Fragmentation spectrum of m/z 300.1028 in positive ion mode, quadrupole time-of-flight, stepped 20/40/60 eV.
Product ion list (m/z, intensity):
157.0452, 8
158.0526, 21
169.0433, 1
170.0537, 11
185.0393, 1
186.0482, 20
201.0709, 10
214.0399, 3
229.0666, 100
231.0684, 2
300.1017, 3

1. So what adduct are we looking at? [M+H-CH3OH]+
2. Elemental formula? C18H18FNO4
3. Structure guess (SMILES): COC(=O)CCNC(=O)c1ccc(-c2ccc(OC)cc2)cc1F
